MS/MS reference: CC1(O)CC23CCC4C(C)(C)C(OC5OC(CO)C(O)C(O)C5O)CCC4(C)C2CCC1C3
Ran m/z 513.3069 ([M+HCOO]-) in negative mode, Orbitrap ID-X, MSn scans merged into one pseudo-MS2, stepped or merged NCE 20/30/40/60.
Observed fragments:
Ion m/z: 44.9978; 55.0188; 59.0136; 71.0137; 73.0294; 85.0293; 101.0243; 113.0242; 161.0452; 467.2995; 513.3051
I(rel): 100.0; 3.2; 2.7; 8.5; 3.0; 3.5; 5.5; 3.2; 11.0; 7.9; 42.5
label: CHO2-; C3H3O-; C2H3O2-; C3H3O2-; C3H5O2-; C4H5O2-; C4H5O3-; C5H5O3-; C6H9O5-; C26H43O7-; -
